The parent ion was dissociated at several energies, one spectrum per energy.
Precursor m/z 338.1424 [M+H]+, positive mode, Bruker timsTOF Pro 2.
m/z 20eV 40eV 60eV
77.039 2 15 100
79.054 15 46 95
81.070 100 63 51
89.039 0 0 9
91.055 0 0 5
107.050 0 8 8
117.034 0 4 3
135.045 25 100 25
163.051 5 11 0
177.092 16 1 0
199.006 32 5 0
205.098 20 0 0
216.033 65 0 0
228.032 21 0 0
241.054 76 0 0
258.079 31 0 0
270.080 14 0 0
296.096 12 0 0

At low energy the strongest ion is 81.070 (C6H9+), but at high energy 77.039 (C6H5+) outgrows it.
Predicted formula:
C17H23NO4S
Please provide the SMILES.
Cc1ccc(S(=O)(=O)NCC2C=CCC2)cc1C(=O)OC(C)C
